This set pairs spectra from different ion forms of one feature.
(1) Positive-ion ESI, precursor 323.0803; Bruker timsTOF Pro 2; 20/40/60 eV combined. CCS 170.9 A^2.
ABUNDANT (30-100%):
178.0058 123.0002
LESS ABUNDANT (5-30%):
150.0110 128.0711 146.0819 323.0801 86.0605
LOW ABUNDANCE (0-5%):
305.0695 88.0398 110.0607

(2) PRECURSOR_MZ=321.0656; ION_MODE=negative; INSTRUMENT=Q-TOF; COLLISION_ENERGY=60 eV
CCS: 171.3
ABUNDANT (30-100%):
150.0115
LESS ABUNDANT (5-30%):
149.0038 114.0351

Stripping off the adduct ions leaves 322.0730 from 323.0803 as [M+H]+; 322.0729 from 321.0656 as [M-H]-.
FORMULA	C15H15ClN2O4
FRAGMENTS	from the [M-H]- precursor, 150.0115 C8H5ClN-, 149.0038 C8H4ClN-, 114.0351 C8H4N-
SMILES	O=C(O)CC1CN(C(=O)c2cc3cc(Cl)ccc3[nH]2)CCO1
